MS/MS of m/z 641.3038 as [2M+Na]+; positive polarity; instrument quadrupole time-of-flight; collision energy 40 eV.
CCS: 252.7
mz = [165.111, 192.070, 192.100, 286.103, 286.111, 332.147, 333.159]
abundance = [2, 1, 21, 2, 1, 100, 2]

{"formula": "C16H23NO5", "precursor_ion": "C32H46N2NaO10+", "fragments": "332.147 C16H23NNaO5+, 192.100 C9H15NNaO2+", "smiles": "CCOC1CC(NC(=O)c2ccoc2CC)(C(=O)O)C1(C)C"}
